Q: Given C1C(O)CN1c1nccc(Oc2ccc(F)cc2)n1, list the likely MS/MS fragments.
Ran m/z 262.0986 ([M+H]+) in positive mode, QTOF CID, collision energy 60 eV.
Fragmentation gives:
Strong (above 30% of base peak)	75.0230 [C6H3+]; 95.0293 [C6H4F+]; 121.0326
Medium (5-30%)	74.0151; 77.0385 [C6H5+]; 79.0291 [C4H3N2+]; 106.0403 [C5H4N3+]; 134.0403; 149.0521; 162.0355; 189.0469 [C10H6FN2O+]
Weak (below 5%)	124.0514
Ion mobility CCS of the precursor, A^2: 158.6
